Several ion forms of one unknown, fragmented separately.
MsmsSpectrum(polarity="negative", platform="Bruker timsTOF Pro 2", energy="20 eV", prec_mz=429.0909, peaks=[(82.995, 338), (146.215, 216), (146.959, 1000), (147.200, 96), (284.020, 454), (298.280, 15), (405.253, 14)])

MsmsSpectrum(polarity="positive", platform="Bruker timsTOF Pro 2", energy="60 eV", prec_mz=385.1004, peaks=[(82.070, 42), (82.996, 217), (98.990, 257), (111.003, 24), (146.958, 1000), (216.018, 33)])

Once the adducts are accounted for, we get 384.0927 from 429.0909 as [M+HCOO]-; 384.0931 from 385.1004 as [M+H]+.
{"formula": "C15H20N4O4S2", "fragments": "from the [M+H]+ precursor, 146.958 C4H3O2S2+, 82.996 C4H3S+", "smiles": "c1(S(=O)(=O)N2CCCC2c2nc(C(C)(C)NC(C)=O)no2)cccs1"}
